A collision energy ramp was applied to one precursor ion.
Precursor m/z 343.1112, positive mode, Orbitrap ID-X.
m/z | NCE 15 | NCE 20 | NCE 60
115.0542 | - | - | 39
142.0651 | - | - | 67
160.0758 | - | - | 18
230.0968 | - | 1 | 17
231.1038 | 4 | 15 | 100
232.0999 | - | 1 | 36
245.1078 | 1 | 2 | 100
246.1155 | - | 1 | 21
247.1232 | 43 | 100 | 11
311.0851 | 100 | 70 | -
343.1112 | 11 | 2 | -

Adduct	[M+H]+
Formula	C18H18N2O3S
Smiles	COCc1ccccc1NS(=O)(=O)c1cccc2cc(C)cnc12
